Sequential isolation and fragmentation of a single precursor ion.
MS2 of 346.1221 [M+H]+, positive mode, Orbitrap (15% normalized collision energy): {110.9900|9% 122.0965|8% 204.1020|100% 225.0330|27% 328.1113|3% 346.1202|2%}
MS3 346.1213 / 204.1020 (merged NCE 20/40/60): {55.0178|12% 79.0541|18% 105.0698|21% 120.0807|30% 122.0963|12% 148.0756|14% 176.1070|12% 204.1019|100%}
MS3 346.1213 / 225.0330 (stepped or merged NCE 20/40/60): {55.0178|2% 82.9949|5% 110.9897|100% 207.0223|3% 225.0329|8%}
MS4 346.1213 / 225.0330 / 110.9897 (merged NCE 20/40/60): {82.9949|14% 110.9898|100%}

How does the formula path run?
C17H20N3O3S+, minus C5H6N2OS gives C12H14NO2+
C17H20N3O3S+, minus C8H11N gives C9H9N2O3S+, minus C4H6N2O2 gives C5H3OS+
{"formula": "C17H19N3O3S", "smiles": "Cc1ccc(NC(=O)CCC(=O)NNC(=O)c2cccs2)cc1C"}
